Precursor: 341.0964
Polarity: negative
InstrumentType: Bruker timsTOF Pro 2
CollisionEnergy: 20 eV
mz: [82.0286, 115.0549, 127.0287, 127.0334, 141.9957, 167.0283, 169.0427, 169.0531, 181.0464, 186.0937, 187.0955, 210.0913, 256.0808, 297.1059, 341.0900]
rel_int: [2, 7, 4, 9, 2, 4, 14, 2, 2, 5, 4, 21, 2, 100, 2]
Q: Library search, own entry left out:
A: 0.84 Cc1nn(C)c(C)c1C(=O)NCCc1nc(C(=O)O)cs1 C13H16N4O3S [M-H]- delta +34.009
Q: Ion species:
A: [M-H]-
Q: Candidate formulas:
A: C18H18N2O3S (-0.4 ppm), C12H17F3N2O6 (-0.6 ppm), C11H24ClN4O2PS (-2.7 ppm), C12H18ClF3N4O2 (-9.8 ppm); 87 CHNOPSFCl formulas within 10 ppm
Q: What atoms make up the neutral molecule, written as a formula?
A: C18H18N2O3S
Q: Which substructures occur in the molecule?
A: carboxylic acid, amide, benzene ring, thiazole
Q: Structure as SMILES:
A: O=C(O)c1csc(CCNC(=O)C2CC23CCc2ccccc23)n1
